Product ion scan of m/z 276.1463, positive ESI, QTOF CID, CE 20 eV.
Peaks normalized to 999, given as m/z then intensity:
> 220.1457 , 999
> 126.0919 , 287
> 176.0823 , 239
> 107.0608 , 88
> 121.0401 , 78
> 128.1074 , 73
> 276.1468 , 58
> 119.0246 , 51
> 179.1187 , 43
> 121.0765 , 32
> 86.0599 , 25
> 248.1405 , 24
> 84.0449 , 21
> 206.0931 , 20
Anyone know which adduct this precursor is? [M+H]+
What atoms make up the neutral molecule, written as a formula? C13H17N5O2
Write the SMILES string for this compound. c12ccc(C(=O)N3CCOC(CCC)C3)cn1nnn2
Exam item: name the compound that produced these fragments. 2-propyl-4-{[1,2,3,4]tetrazolo[1,5-a]pyridine-6-carbonyl}morpholine
